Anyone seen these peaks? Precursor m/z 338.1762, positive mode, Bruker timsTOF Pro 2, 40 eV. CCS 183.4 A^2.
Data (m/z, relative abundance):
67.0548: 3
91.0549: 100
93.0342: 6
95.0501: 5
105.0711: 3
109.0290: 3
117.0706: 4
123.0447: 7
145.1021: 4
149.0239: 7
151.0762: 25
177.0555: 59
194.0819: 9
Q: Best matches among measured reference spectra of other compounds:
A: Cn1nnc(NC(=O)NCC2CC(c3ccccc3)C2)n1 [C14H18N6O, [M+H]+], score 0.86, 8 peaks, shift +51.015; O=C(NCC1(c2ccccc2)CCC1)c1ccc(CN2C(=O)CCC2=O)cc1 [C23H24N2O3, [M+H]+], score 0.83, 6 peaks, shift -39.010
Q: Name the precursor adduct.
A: [M+H]+
Q: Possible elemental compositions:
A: C21H23NO3 (+3.4 ppm), C15H25F2NO5 (-3.4 ppm), C8H23ClF3N9 (-8.2 ppm); 35 CHNOPSFCl formulas within 10 ppm
Q: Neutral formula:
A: C21H23NO3
Q: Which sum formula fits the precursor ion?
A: C21H24NO3+
Q: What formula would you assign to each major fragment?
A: 194.0819 C10H12NO3+; 177.0555 C10H9O3+; 151.0762 C9H11O2+; 123.0447 C7H7O2+; 91.0549 C7H7+
Q: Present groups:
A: amide, benzene ring
Q: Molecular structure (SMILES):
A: C1CCC1(CNC(=O)c1ccc2c(c1)OCCCO2)c1ccccc1
